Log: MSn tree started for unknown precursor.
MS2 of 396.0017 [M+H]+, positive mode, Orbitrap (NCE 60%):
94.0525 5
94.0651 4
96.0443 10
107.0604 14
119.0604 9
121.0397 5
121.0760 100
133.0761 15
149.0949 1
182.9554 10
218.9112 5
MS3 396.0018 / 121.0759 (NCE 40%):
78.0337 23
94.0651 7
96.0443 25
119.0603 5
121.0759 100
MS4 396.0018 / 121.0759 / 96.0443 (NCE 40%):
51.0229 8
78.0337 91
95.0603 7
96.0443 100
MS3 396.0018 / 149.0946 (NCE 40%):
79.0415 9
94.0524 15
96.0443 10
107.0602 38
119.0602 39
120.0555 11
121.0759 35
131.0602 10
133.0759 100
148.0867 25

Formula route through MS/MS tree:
C15H15BrN3O3S+, minus C8H6BrNO3S gives C7H9N2+
C15H15BrN3O3S+, minus C7H4BrO3S gives C8H11N3+
FORMULA: C15H14BrN3O3S
SMILES: O=C1CN(S(=O)(=O)c2ccc(Br)cc2)CCN1c1ccccn1
